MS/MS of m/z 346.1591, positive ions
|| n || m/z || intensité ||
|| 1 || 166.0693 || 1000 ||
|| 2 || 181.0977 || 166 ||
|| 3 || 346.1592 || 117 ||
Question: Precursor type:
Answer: [M+H]+
Question: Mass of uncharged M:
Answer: 345.1511
Question: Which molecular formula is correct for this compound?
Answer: C18H23N3O2S
Question: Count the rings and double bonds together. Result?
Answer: 9
Question: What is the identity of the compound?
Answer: N-ethyl-4-methoxy-N-[(6-methyl-4,5,6,7-tetrahydro-1,3-benzothiazol-2-yl)methyl]pyridine-2-carboxamide
Question: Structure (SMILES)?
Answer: CCN(Cc1nc2c(s1)CC(C)CC2)C(=O)c1cc(OC)ccn1
Question: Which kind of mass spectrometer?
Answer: Bruker timsTOF Pro 2
Question: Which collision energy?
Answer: 20 eV
Question: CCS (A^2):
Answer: 183.3
